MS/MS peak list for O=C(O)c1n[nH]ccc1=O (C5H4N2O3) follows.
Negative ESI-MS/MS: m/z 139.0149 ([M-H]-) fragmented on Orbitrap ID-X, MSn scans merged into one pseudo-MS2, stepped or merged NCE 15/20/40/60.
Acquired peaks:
abundant (over 30%)	95.025 [C4H3N2O-]
less abundant (5 to 30%)	40.019	41.003	50.003
low abundance (up to 5%)	65.998	68.014	139.014 [C5H3N2O3-]
